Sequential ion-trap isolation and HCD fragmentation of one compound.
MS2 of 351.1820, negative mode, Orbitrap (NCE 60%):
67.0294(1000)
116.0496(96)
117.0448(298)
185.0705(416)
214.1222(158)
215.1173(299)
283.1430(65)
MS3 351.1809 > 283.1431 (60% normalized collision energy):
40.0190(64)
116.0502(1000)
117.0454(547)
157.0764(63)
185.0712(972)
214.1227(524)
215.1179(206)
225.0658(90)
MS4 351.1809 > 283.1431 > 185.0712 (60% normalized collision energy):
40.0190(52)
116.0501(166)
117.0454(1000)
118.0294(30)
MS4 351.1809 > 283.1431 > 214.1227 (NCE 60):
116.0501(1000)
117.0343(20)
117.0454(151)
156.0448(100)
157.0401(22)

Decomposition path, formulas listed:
C20H23N4O2- -(C3H4N2)-> C17H19N2O2- -(C6H10O)-> C11H9N2O-
1. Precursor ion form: [M-H]-
2. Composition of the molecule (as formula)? C20H24N4O2
3. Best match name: 3,3-DIMETHYL-N-(4-{5-METHYL-4-[(1H-PYRAZOL-1-YL)METHYL]-1,3-OXAZOL-2-YL}PHENYL)BUTANAMIDE
4. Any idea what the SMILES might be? c1(Cn2cccn2)nc(-c2ccc(NC(=O)CC(C)(C)C)cc2)oc1C
